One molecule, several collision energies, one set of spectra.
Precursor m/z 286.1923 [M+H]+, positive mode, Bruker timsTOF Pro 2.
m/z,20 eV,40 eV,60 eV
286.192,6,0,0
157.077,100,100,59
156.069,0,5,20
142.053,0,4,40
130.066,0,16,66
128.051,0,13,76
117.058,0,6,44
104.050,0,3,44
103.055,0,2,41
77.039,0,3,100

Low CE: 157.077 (C10H9N2+) most intense. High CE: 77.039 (C6H5+) most intense.
Which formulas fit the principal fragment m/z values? 157.077 C10H9N2+, 156.069 C10H8N2+, 142.053 C9H6N2+, 128.051 C9H6N+, 77.039 C6H5+
Predicted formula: C17H23N3O
Best-matching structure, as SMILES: CC(O)C1CCCCN1Cc1cnn(-c2ccccc2)c1
